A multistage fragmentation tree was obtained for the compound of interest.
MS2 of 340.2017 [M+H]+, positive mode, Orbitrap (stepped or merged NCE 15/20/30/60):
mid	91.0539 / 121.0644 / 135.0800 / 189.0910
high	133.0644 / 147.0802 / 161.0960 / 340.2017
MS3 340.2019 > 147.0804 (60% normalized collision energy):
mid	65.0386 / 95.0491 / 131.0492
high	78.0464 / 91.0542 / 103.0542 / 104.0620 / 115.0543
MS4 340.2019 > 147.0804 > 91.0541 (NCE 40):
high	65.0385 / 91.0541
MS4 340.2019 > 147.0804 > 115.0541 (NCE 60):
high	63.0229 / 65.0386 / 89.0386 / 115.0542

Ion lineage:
C20H26N3O2+ -(C10H15N3O)-> C10H11O+ -(C3H4O)-> C7H7+
C20H26N3O2+ -(C10H15N3O)-> C10H11O+ -(CH4O)-> C9H7+
{"formula": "C20H25N3O2", "smiles": "COc1ccc(C2(C(=O)N3CCC(c4cnn(C)c4)C3)CCC2)cc1"}
